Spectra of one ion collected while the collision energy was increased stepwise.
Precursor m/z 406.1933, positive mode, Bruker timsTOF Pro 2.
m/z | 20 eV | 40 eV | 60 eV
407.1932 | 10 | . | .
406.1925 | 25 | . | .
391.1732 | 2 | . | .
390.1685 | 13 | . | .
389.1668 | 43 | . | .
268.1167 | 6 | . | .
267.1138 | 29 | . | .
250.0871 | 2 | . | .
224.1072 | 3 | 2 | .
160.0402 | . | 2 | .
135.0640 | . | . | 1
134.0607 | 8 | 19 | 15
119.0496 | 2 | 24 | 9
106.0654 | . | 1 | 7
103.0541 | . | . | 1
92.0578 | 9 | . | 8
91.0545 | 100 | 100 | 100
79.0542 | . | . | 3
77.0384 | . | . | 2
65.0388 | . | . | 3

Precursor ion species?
[M+H]+
Write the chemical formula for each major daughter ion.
389.1668 C24H22FN2O2+, 267.1138 C16H15N2O2+, 119.0496 C8H7O+, 91.0545 C7H7+
What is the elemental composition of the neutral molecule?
C24H24FN3O2
What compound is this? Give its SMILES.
NC(=O)c1cccc(CN(Cc2ccccc2)C(=O)NCCc2ccc(F)cc2)c1
